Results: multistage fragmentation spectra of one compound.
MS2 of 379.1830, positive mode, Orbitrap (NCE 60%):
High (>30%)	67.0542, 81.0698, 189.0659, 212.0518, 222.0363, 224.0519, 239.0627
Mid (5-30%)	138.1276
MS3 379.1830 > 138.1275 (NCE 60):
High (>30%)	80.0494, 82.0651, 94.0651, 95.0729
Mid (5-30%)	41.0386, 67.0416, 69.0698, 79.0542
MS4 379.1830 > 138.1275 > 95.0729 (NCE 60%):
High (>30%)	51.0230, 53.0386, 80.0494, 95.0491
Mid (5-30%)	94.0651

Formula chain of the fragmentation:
C20H25F2N2O3+ -(C11H9F2NO3)-> C9H16N+ -(C3H7)-> C6H9N+
{"adduct": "[M+H]+", "formula": "C20H24F2N2O3", "class": "Organoheterocyclic compounds > Quinolines and derivatives > Quinoline carboxamides", "smiles": "n1cc(C(=O)NC2CCC(C(C)(C)O)CC2)cc2ccc(OC(F)F)cc12", "name": "HPGDS inhibitor 2"}
